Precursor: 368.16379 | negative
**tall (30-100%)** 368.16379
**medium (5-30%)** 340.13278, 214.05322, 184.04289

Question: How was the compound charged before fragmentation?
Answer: [M-H]-
Question: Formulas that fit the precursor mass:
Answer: C12H28ClN7O2S (-0.8 ppm), C20H23F4NO (-1.4 ppm), C15H29FNO6P (-1.6 ppm), C17H24FN3O5 (+2.9 ppm), C17H27N3O4S (-3.1 ppm); 31 CHNOPSFCl formulas within 5 ppm
Question: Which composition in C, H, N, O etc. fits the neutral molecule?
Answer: C17H27N3O4S
Question: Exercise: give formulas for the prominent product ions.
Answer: 340.13278 C15H22N3O4S-; 214.05322 C9H12NO3S-; 184.04289 C8H10NO2S-
Question: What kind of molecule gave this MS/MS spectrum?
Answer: Benzenoids > Benzene and substituted derivatives > Benzoic acids and derivatives
Question: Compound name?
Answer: amisulpride
Question: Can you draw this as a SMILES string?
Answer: CCN1CCCC1CNC(=O)c1cc(S(=O)(=O)CC)c(N)cc1OC
Question: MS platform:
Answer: Orbitrap ID-X
Question: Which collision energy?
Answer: 20% (normalized)
